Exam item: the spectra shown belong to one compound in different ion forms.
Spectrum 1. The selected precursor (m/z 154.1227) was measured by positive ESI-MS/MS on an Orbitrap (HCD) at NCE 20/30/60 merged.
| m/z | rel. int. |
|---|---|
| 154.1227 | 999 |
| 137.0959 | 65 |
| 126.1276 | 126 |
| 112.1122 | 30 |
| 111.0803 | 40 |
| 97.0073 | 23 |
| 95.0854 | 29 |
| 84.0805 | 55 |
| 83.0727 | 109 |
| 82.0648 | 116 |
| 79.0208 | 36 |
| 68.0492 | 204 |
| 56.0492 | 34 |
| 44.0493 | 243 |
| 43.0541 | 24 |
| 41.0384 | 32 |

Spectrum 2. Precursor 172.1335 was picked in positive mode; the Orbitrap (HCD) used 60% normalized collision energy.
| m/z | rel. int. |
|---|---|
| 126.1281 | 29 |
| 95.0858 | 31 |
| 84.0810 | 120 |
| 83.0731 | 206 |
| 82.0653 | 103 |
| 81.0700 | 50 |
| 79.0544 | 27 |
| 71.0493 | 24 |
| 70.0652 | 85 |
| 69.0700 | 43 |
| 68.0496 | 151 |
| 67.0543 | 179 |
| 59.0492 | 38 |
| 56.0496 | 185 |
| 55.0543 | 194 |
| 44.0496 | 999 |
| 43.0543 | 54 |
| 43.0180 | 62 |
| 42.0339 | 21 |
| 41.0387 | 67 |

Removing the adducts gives 171.1260 from 154.1227 as [M+H-H2O]+; 171.1262 from 172.1335 as [M+H]+.
1. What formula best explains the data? C9H17NO2
2. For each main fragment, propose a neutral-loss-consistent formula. from the [M+H-H2O]+ precursor, 126.1276 C8H16N+; 83.0727 C5H9N+; 82.0648 C5H8N+; 68.0492 C4H6N+; 44.0493 C2H6N+
3. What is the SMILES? CC(C)(C(=O)O)C1CCCNC1
